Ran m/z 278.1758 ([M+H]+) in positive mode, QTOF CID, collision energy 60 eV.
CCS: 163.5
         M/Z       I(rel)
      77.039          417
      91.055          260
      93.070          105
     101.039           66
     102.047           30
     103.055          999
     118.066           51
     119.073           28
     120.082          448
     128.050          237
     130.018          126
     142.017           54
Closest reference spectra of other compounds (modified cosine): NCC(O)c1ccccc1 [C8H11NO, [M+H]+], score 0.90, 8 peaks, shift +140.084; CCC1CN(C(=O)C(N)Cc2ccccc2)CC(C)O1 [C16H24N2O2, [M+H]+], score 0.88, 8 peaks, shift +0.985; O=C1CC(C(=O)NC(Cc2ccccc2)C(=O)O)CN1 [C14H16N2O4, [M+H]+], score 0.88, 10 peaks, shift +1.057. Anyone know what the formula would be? C16H23NO3. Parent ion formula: C16H24NO3+. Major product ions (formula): 120.082 C8H10N+; 103.055 C8H7+; 77.039 C6H5+. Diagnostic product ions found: 91.055 = benzyl/tropylium, 77.039 = phenyl. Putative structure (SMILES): COCCC(=O)N1CC(c2ccccc2)OCC1(C)C.
